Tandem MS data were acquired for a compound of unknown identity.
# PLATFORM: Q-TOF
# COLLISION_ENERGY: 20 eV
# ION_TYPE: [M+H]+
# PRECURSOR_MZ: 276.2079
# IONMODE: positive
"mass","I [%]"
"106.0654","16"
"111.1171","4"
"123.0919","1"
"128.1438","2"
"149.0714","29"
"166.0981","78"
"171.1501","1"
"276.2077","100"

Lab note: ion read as [M+H]+, so M = 276.2079 - 1.0073 = 275.2006 Da.
Against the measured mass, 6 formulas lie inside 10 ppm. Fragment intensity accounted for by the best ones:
C13H26FN3O2 -1.0 ppm, 5%
C16H25N3O +3.1 ppm, 100%
C9H22FN9 +8.7 ppm, 5%
Note: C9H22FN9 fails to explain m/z 171.1501, but C16H25N3O accounts for it as C9H19N2O+.
Best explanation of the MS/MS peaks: C16H25N3O (+3.1 ppm, RDBE 6).
Observed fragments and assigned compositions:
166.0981 C8H12N3O+, loss of C8H14
149.0714 C8H9N2O+, loss of C8H17N
111.1171 C8H15+, loss of C8H11N3O
106.0654 C7H8N+, loss of C9H18N2O
ID: O=C(NCCc1cccnc1)NC1CCCCCCC1  FORMULA: C16H25N3O
